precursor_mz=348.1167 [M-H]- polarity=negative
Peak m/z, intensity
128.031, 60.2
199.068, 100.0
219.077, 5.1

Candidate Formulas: C17H17F2N3O3 (+0.5 ppm), C19H21ClFNO2 (-1.5 ppm), C13H16FN9S (+1.8 ppm), C14H27Cl2F2NS (+8.7 ppm); 78 CHNOPSFCl formulas within 10 ppm
Formula: C17H17F2N3O3
Fragments: 219.077 C11H11N2O3-, 199.068 C9H9F2N2O-, 128.031 C6H4F2N-
Smiles: COc1cccc(CC(=O)N(C)CC(=O)Nc2cc(F)cc(F)c2)n1
Instrument: Bruker timsTOF Pro 2
Collision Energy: 20/40/60 eV combined
Ccs: 186.1
